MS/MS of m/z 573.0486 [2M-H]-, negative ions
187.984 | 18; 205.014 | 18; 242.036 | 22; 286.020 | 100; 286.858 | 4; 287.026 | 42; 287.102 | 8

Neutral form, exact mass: 287.0286. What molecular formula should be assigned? C11H13NO4S2. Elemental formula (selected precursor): C22H25N2O8S4-. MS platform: Bruker timsTOF Pro 2. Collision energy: stepped 20/40/60 eV. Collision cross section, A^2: 227.0.
